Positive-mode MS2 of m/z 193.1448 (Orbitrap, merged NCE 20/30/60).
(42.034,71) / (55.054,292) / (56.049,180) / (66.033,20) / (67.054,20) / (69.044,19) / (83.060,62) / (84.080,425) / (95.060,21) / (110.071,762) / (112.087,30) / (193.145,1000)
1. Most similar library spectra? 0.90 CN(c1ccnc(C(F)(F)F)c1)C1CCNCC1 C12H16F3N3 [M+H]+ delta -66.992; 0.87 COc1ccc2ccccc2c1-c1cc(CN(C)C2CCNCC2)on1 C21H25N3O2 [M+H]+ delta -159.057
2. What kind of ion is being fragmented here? [M+H]+
3. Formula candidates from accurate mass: C10H16N4 (+0.1 ppm)
4. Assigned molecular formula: C10H16N4
5. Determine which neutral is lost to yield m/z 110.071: C5H9N
6. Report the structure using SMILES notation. Cc1cc(NC2CCNCC2)ncn1
